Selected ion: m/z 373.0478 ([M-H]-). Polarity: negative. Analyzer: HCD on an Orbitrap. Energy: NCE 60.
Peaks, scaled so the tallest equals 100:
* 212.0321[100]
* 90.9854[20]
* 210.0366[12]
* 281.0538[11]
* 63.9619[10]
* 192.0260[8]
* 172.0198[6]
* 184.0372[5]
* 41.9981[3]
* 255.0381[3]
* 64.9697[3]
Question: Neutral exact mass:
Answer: 374.0548
Question: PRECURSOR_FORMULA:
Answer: C15H12F3N2O4S-
Question: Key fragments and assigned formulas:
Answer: 281.0538 C13H8F3N2O2-, 184.0372 C9H5F3N-, 90.9854 C2H3O2S-, 63.9619 O2S-, 41.9981 CNO-
Question: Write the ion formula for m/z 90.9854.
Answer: C2H3O2S-
Question: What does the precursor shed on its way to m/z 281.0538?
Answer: C2H4O2S
Question: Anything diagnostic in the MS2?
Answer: 41.9981 = cyanate
Question: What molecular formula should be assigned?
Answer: C15H13F3N2O4S
Question: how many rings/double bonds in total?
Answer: 9
Question: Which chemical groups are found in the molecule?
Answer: amide, benzene ring, pyridine, trifluoromethyl
Question: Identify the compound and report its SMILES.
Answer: O=C(c1cc2cccc(C(F)(F)F)c2[nH]c1=O)N1CCS(=O)(=O)CC1
